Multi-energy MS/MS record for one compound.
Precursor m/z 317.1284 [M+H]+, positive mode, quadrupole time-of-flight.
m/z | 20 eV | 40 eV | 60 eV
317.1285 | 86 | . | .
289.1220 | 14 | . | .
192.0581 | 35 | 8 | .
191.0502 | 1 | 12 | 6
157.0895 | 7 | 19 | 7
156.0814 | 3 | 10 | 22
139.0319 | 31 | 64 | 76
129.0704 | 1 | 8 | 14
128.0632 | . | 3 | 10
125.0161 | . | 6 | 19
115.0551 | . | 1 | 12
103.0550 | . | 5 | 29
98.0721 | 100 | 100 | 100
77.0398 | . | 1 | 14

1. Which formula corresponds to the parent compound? C15H17ClN6
2. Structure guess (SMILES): Cc1nc(C)n(Cc2cn(Cc3ccc(Cl)c(C)c3)nn2)n1
